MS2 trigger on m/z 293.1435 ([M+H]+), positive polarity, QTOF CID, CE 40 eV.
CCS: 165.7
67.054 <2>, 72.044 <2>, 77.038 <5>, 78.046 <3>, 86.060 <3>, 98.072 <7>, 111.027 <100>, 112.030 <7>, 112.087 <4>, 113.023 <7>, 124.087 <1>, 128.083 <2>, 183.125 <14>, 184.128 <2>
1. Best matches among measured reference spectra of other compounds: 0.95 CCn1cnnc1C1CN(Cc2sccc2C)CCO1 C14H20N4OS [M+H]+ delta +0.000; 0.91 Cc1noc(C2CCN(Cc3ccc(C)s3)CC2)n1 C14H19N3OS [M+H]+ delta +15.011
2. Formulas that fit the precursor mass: C14H20N4OS (+1.5 ppm), C13H22ClFN2O2 (+2.9 ppm), C12H22FN2O3P (+3.5 ppm), C11H18F2N4O3 (+5.2 ppm); 23 CHNOPSFCl formulas within 10 ppm
3. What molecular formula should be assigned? C14H20N4OS
4. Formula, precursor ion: C14H21N4OS+
5. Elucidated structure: CCn1cnnc1C1CN(Cc2ccc(C)s2)CCO1
